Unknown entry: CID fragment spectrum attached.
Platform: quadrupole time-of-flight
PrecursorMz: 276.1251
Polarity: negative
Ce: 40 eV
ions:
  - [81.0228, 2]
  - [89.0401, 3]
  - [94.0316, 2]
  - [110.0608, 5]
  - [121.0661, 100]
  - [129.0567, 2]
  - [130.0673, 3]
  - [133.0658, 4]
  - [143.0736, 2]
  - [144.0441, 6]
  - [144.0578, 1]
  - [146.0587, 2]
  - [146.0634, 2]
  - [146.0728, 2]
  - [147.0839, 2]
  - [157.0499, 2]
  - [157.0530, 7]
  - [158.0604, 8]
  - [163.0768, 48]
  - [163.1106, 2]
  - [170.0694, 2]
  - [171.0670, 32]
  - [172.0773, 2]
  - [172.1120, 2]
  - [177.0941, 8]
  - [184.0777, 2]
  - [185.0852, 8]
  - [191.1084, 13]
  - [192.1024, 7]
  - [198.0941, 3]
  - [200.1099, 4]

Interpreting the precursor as [M-H]- gives M = 276.1251 + 1.0073, i.e. 277.1324 Da.
Mass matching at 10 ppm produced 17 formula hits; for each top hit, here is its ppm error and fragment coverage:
C8H19N7O2S +1.0 ppm, 88%
C15H19NO4 +3.5 ppm, 97%
C13H16FN5O -5.5 ppm, 93%
C9H20N5O3P +7.2 ppm, 84%
C8H16FN7O3 +9.1 ppm, 99%
Parsimony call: C15H19NO4 (+3.5 ppm, RDBE 7) beats C8H16FN7O3, which covers the fragments equally but needs more heteroatom kinds.
Can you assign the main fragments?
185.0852 C12H11NO-, loss of C3H7O3
177.0941 C11H13O2-, loss of C4H5NO2
158.0604 C10H8NO-, loss of C5H10O3
157.0530 C10H7NO-, loss of C5H11O3
121.0661 C8H9O-, loss of C7H9NO3
Putative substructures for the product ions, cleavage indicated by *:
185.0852 *c1cccc(C(=O)N(C(*)C)C2CC2)c1
158.0604 *c1cccc(C(=O)N(*)C2CC2)c1
157.0530 *c1cccc(C(=O)N(*)C2CC2)c1
121.0661 *c1cccc(COC)c1
With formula C15H19NO4, the structure that explains the spectrum is COCc1cccc(C(=O)N(C2CC2)C(C)C(=O)O)c1.
